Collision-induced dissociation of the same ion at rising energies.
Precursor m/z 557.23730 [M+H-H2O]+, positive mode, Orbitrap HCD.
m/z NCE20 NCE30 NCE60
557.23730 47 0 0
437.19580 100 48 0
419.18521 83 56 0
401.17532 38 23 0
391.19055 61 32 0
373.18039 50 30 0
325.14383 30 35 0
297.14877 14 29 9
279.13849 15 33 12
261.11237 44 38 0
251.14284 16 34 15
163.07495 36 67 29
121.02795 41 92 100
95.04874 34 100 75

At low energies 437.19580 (C26H29O6+) dominates the spectrum; 121.02795 (C7H5O2+) does so at high energies.
FORMULA: C30H38O11
CLASS: Prenol lipids
NP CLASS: Terpenoids > Triterpenoids > Limonoids
NAME: Isochuanliansu
SMILES: O(C(C)=O)C1CC(O)C23COC(O)C1(C)C2CC(O)C1(C)C2C(=O)CC(c4ccoc4)C2(C)C(OC(C)=O)C(=O)C13
REPORTED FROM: Melia azedarach
